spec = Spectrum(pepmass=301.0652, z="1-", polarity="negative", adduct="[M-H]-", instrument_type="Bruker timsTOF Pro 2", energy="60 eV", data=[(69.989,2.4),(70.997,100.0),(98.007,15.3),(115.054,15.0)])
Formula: C15H14N2O3S. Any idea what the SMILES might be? Cc1ncsc1C(=O)NC1CC(C(=O)O)c2ccccc21.
